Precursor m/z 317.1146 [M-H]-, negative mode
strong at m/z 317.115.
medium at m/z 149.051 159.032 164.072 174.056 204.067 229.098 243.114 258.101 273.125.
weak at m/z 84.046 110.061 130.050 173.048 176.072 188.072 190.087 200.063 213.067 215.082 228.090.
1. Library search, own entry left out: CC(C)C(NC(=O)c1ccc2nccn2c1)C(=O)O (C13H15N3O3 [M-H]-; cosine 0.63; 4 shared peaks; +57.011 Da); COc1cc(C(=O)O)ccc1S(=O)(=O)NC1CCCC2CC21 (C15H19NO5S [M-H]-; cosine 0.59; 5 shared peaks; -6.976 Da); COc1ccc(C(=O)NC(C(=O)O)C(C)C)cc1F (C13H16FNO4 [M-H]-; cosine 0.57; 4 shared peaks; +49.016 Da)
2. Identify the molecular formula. C16H18N2O5
3. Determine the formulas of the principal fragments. 273.125 C15H17N2O3-, 258.101 C14H14N2O3-, 243.114 C14H15N2O2-, 229.098 C13H13N2O2-, 215.082 C12H11N2O2-, 174.056 C10H8NO2-, 159.032 C9H5NO2-, 84.046 C4H6NO-
4. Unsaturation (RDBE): 9
5. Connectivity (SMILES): COc1ccc(-c2cnc(CN3CCOCC3C(=O)O)o2)cc1
6. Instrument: Bruker timsTOF Pro 2
7. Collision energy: 20 eV
8. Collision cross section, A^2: 181.8
